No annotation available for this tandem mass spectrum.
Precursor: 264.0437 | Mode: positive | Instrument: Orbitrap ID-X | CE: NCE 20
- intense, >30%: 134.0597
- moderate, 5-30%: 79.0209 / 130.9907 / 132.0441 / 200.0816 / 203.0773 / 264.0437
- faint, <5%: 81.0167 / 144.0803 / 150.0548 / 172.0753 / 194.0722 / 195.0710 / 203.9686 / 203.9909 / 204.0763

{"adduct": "[M+H-H2O]+", "formula": "C11H11N3O4S", "smiles": "CN(c1ccccc1C(=O)O)S(=O)(=O)c1cn[nH]c1"}
